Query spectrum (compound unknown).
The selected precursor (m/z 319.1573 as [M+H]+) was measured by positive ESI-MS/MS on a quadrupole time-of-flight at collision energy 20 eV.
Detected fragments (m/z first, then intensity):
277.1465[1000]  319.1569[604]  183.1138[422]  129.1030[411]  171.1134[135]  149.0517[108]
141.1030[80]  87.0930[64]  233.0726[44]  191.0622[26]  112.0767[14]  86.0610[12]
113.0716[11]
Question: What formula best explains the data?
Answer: C16H19FN4O2
Question: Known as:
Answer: 2-{[3-(4-acetylpiperazin-1-yl)-3-oxopropyl]amino}-6-fluorobenzonitrile
Question: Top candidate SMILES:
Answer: CC(=O)N1CCN(C(=O)CCNc2cccc(F)c2C#N)CC1
